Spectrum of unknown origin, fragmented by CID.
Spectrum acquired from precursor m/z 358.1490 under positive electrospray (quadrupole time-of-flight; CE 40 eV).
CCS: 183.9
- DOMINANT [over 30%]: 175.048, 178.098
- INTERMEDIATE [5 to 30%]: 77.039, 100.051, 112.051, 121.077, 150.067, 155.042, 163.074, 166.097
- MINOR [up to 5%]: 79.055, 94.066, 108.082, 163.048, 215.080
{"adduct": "[M+H]+", "formula": "C15H18F3N5O2", "smiles": "Cn1c(C2CC(O)C(CNc3cccc(C(F)(F)F)n3)C2)n[nH]c1=O"}
